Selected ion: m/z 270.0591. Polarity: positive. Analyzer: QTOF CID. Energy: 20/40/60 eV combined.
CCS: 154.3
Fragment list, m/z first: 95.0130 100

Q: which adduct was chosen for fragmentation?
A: [M+H]+
Q: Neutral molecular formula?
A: C15H11NO2S
Q: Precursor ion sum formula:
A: C15H12NO2S+
Q: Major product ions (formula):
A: 95.0130 C5H3O2+
Q: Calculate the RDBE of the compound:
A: 11
Q: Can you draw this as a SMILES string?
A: O=C(Nc1ccccc1-c1cccs1)c1ccoc1
